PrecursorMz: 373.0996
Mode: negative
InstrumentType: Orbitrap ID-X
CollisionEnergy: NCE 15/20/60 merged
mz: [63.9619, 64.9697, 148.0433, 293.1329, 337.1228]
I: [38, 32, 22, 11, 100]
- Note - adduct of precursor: [M+Cl]-
- Formula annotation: C16H22N2O4S
- Structure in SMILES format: O=C(O)C1CCCN(S(=O)(=O)N(Cc2ccccc2)C2CC2)C1
